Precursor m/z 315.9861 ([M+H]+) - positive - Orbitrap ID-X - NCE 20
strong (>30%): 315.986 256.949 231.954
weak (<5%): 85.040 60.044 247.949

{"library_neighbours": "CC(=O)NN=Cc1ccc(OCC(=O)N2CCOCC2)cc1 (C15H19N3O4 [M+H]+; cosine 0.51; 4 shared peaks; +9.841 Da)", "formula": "C9H10BrN5OS", "fragments": "231.954 C6H7BrN3S+, 85.040 C3H5N2O+", "groups": "thioether; pyrimidine; aryl bromide", "smiles": "CSc1ncc(Br)c(NCc2nnc(C)o2)n1", "name": "5-bromo-N-[(5-methyl-1,3,4-oxadiazol-2-yl)methyl]-2-(methylsulfanyl)pyrimidin-4-amine"}
